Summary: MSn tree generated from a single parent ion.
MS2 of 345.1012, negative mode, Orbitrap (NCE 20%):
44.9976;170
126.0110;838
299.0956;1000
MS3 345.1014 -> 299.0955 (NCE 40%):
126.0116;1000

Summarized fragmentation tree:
C18H18ClN2O3- -(CH2O2)-> C17H16ClN2O-
- Precursor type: [M+HCOO]-
- Which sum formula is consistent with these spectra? C17H17ClN2O
- Putative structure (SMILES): O=C(Nc1ccc(Cl)cc1)NC1CCCc2ccccc21
